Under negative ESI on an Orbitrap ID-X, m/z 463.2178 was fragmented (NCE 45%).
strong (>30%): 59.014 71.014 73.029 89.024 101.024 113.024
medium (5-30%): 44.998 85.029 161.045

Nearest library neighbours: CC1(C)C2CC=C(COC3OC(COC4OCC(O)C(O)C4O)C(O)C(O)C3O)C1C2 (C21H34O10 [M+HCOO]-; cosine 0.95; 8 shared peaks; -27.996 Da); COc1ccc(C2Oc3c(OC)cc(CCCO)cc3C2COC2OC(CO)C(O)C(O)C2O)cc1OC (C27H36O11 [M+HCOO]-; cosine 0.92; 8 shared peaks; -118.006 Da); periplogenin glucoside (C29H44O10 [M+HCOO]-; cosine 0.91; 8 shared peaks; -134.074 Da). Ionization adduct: [M-H]-. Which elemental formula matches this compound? C21H36O11. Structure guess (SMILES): CC12CCC(C(OC3OC(COC4OCC(O)(CO)C4O)C(O)C(O)C3O)C1)C(C)(C)O2.
